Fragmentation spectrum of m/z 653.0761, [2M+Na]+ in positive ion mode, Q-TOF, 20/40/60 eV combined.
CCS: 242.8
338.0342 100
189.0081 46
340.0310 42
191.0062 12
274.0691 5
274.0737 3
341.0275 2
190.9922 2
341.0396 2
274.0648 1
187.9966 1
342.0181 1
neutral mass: 315.0444
formula: C12H14ClN3O3S
